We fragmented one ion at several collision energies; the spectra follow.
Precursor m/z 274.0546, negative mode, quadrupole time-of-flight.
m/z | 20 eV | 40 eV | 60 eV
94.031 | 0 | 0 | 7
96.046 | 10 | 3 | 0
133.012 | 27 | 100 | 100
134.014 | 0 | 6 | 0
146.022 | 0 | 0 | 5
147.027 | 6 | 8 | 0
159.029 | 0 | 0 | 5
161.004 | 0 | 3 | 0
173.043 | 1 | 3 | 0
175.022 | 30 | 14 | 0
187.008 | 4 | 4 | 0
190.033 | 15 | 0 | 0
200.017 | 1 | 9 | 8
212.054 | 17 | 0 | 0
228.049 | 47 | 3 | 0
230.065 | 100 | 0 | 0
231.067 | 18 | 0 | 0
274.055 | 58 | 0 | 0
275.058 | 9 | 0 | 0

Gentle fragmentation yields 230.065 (C13H12NOS-) as the main ion, while stronger fragmentation makes 133.012 (C8H5S-) the main ion.
ADDUCT: [M-H]-
FRAGMENTS: 230.065 C13H12NOS-, 228.049 C13H10NOS-, 212.054 C13H10NS-, 190.033 C10H8NOS-, 175.022 C10H7OS-, 133.012 C8H5S-
FORMULA: C14H13NO3S
SMILES: O=C(O)CN(C(=O)c1ccc2sccc2c1)C1CC1
